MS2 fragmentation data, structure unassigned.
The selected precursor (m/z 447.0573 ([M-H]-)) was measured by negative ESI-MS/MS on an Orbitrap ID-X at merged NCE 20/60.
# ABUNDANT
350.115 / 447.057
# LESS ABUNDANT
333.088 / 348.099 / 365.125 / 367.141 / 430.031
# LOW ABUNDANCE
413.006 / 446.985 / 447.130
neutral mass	448.0663
neutral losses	H3N (ammonia) to 430.031
formula	C20H16N8Se
rdbe	17
smiles	c1(-c2ccc(-c3nc4ccc(C(=N)N)cc4[nH]3)[se]2)nc2ccc(C(=N)N)cc2[nH]1
